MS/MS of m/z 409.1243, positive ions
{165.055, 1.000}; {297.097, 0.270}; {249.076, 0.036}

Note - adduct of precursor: [M+H]+. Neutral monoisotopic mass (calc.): 408.1169. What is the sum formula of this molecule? C18H20N2O9. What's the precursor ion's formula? C18H21N2O9+. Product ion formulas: 297.097 C14H17O7+, 249.076 C13H13O5+, 165.055 C9H9O3+. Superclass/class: Pyrimidine nucleosides. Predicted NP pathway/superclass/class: Carbohydrates; Nucleosides. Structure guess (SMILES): COc1cc(O)cc(C)c1C(=O)OC1C(O)C(CO)OC1n1ccc(=O)[nH]c1=O. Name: Kipukasin H. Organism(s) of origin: Aspergillus versicolor. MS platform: Orbitrap ID-X. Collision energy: NCE 20.
